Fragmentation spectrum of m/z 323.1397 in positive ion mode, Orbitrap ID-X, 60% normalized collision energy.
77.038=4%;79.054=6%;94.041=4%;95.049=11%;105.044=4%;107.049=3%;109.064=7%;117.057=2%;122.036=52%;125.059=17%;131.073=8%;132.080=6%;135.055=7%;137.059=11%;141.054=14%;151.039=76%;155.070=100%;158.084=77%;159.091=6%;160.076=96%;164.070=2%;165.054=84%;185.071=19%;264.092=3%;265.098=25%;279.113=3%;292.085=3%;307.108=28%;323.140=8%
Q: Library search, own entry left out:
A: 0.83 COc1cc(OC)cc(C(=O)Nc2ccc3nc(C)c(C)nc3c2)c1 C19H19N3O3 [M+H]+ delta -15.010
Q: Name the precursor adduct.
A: [M+H]+
Q: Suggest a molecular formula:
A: C19H18N2O3
Q: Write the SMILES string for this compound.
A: Cc1ccc2c(NC(=O)c3cc(OC)cc(OC)c3)cccc2n1
